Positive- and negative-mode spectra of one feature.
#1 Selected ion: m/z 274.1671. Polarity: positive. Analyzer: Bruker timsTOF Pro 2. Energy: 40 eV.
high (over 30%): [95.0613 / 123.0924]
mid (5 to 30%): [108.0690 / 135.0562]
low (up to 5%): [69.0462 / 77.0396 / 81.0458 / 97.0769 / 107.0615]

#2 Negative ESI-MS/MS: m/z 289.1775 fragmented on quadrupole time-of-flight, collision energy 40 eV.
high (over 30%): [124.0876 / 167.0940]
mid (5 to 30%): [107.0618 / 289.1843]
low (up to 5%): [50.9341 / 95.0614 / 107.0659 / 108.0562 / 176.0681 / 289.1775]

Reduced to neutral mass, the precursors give 290.1864 from 274.1671 as [M+H-NH3]+; 290.1848 from 289.1775 as [M-H]-.
- Assigned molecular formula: C14H22N6O
- Fragmentation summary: from the [M+H-NH3]+ precursor, 135.0562 C7H7N2O+, 123.0924 C7H11N2+, 108.0690 C6H8N2+, 95.0613 C5H7N2+
- Putative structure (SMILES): CCn1ccnc1C(C)NC(=O)c1cc(C(C)(C)N)n[nH]1
